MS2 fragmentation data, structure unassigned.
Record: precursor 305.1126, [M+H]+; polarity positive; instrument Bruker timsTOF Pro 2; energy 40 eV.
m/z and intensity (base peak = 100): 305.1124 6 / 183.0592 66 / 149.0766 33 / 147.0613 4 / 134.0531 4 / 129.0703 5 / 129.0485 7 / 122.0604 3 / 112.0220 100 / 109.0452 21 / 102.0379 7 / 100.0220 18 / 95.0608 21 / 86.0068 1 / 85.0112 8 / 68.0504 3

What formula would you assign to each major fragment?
183.0592 C8H11N2OS+, 149.0766 C10H10F+, 112.0220 C5H6NS+
To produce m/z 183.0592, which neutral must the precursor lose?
C8H7F
So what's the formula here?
C16H17FN2OS
DBE:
9
Candidate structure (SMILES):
C(NC(=O)C1CC(c2ccc(F)cc2)C1)c1scnc1C
